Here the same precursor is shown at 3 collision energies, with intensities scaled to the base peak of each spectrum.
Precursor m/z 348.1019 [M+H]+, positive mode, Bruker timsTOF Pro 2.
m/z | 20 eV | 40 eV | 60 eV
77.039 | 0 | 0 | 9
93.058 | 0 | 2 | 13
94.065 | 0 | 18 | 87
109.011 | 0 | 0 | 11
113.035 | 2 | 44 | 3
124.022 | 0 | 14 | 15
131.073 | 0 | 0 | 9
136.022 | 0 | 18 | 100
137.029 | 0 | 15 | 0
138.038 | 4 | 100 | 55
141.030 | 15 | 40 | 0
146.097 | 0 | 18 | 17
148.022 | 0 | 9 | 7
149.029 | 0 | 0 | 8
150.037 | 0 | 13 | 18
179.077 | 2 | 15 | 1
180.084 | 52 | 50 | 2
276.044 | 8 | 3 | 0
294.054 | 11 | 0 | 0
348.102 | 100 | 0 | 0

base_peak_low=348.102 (C16H18N3O4S+); base_peak_high=136.022 (C7H6NS+)
FRAGMENTS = 294.054 C12H12N3O4S+, 180.084 C10H14NS+, 179.077 C10H13NS+, 150.037 C8H8NS+, 146.097 C10H12N+, 141.030 C5H5N2O3+, 138.038 C7H8NS+, 137.029 C7H7NS+
FORMULA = C16H17N3O4S
SMILES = CC1CCN(C(=O)CN2C(=O)C(=O)N(C)C2=O)c2ccccc2S1
